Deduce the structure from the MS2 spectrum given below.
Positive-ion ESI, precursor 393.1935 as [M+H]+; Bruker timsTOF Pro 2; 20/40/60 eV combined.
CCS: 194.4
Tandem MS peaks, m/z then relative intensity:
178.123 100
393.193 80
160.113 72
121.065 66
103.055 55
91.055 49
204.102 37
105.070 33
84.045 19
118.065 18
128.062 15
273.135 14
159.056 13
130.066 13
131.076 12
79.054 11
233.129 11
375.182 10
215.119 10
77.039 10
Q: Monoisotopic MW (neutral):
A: 392.1848
Q: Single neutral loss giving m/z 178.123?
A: C11H9N3O2
Q: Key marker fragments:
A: 91.055 = benzyl/tropylium
Q: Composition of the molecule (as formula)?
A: C22H24N4O3
Q: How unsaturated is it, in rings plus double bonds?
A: 13
Q: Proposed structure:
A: CC1CN(C(=O)NCc2nc(Cc3ccccc3)no2)CC(c2ccccc2)O1
